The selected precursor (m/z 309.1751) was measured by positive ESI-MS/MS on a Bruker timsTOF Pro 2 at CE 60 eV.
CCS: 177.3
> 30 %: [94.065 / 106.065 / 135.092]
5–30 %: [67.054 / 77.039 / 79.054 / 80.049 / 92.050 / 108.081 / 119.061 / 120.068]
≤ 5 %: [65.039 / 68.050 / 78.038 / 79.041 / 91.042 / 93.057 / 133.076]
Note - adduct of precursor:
[M+H]+
Give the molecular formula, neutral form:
C15H24N4OS
Write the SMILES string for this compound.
CSC1CCC(NC(=O)NCc2cccc(N(C)C)n2)C1
